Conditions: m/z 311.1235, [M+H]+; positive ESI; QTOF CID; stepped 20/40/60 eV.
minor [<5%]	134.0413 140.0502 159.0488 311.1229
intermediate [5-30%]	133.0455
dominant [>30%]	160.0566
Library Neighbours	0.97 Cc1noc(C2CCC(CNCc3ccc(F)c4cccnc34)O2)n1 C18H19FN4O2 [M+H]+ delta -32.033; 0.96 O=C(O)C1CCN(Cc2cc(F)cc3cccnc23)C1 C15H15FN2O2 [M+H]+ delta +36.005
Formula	C15H19FN2O2S
Fragments	160.0566 C10H7FN+
Smiles	CCCCS(=O)(=O)N(C)Cc1ccc(F)c2cccnc12
Name	N-[(5-fluoroquinolin-8-yl)methyl]-N-methylbutane-1-sulfonamide
